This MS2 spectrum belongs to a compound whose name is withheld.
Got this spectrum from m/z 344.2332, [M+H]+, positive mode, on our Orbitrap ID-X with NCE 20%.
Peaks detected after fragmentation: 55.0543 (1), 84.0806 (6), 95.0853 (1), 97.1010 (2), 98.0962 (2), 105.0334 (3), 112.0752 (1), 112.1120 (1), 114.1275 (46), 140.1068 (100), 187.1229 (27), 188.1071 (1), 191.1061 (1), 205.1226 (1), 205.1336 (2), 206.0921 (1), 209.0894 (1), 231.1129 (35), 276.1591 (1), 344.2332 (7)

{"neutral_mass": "343.2260", "formula": "C20H29N3O2", "rdbe": "8", "groups": "amide; urea; benzene ring; piperidine; pyrrolidine", "smiles": "c1cccc(C(=O)N2CCC(NC(=O)N3CCCC3C(C)C)CC2)c1"}
